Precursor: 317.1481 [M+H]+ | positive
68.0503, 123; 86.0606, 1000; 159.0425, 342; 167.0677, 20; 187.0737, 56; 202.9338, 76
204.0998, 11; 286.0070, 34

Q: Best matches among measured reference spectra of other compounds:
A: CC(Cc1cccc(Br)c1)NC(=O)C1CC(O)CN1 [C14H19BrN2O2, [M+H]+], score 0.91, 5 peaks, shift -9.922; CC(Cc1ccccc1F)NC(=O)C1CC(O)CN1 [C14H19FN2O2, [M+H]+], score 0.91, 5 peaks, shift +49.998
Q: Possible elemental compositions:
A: C10H25N2O7P (+2.8 ppm), C15H19F3N2O2 (+3.0 ppm), C8H22FN6O4P (-5.0 ppm), C12H26ClFN2O2S (+6.5 ppm), C13H27F2O2PS (-9.2 ppm); 43 CHNOPSFCl formulas within 10 ppm
Q: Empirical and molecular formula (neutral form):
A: C15H19F3N2O2
Q: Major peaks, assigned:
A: 159.0425 C8H6F3+; 86.0606 C4H8NO+; 68.0503 C4H6N+
Q: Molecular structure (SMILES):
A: CC(Cc1ccc(C(F)(F)F)cc1)NC(=O)C1CC(O)CN1
Q: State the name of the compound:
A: 4-hydroxy-N-{1-[4-(trifluoromethyl)phenyl]propan-2-yl}pyrrolidine-2-carboxamide
Q: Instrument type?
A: Bruker timsTOF Pro 2
Q: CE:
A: 40 eV
